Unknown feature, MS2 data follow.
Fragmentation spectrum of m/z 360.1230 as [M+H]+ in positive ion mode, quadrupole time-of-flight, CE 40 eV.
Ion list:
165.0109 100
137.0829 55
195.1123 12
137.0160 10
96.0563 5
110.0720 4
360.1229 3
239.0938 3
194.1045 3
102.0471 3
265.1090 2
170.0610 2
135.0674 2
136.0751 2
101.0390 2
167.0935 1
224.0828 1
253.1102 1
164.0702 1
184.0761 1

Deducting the [M+H]+ adduct from the precursor gives 360.1230 - 1.0073 = 359.1157 Da.
Mass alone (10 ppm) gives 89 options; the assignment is C17H18ClN5O2, error +2.3 ppm, RDBE 11.
The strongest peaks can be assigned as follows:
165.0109 C9H6ClO+, loss of C8H13N5O
137.0829 C6H9N4+, loss of C11H10ClNO2
137.0160 C8H6Cl+, loss of C9H13N5O2
110.0720 C5H8N3+, loss of C12H11ClN2O2
96.0563 C4H6N3+, loss of C13H13ClN2O2
Fragment-to-structure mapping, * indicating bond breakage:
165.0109 *Cc1c(Cl)oc2ccccc12
137.0829 *C1Cn2c(C)nnc2CN1*
110.0720 *Cc1nnc(C)n1C*
Match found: C17H18ClN5O2 / CNC(=O)C1Cn2c(C)nnc2CN1Cc1c(Cl)oc2ccccc12
